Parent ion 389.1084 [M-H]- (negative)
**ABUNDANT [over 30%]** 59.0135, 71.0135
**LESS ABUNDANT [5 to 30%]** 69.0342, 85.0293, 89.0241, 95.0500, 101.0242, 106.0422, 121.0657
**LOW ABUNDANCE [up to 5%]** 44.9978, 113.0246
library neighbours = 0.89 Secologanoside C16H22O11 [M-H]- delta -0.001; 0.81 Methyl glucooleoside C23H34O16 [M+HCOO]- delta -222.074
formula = C16H22O11
diagnostic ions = 113.0246 = hexuronic-acid or hexose ring fragment, 59.0135 = acetate or sugar cross-ring ion
smiles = O1C(CO)C(O)C(O)C(O)C1OC1OC=C(C(=O)O)C2CC(=O)OC(C)C12
instrument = Orbitrap ID-X
collision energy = NCE 60%
